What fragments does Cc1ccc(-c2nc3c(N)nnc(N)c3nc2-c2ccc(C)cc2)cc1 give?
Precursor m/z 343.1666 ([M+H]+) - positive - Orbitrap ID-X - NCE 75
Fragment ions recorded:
54.0335:27 79.0286:17 81.0443:15 91.0538:42[C7H7+] 117.0570:16 118.0649:32 140.0494:57 154.0650:20 167.0605:66 205.1016:22 216.0814:39 217.0891:100
